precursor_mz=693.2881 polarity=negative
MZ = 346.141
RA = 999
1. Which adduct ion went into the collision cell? [2M-H]-
2. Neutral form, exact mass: 347.1481
3. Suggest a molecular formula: C17H21N3O5
4. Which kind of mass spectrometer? Bruker timsTOF Pro 2
5. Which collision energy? 20 eV
6. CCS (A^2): 257.4
